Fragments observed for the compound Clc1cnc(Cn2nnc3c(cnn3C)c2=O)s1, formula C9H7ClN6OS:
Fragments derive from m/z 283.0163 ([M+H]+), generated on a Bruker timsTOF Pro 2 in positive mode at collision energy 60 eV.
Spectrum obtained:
#m/z (Th);I(rel);ion
81.0451;0.12;
82.0295;0.17;
87.9954;0.58;
91.9486;0.36;
92.9560;0.19;
98.0061;0.06;C4H4NS+
109.0403;1.00;
118.0406;0.10;
119.9671;0.12;C3H3ClNS+
130.0409;0.07;
131.9671;0.13;C4H3ClNS+
132.9754;0.10;
